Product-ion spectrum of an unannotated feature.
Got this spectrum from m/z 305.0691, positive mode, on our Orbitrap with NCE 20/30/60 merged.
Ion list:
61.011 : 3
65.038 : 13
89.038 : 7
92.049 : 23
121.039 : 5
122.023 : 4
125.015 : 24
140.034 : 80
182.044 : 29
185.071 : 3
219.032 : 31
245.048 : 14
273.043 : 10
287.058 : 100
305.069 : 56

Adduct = [M+H]+
Neutral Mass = 304.0615
Precursor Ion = C15H14ClN2O3+
Fragments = 287.058 C15H12ClN2O2+; 273.043 C14H10ClN2O2+; 245.048 C13H10ClN2O+; 125.015 C7H6Cl+; 122.023 C6H4NO2+; 121.039 C6H5N2O+; 92.049 C6H6N+; 89.038 C7H5+
Neutral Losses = H2O (water) to 287.058; CH4O (methanol) to 273.043
Diagnostic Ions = 125.015 = chlorobenzyl
Formula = C15H13ClN2O3
Rdbe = 10
Groups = ester, amide, methoxy, benzene ring, pyridine, aryl chloride
Name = methyl 6-[(3-chloro-4-methylphenyl)carbamoyl]pyridine-2-carboxylate
Smiles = COC(=O)c1cccc(C(=O)Nc2ccc(C)c(Cl)c2)n1
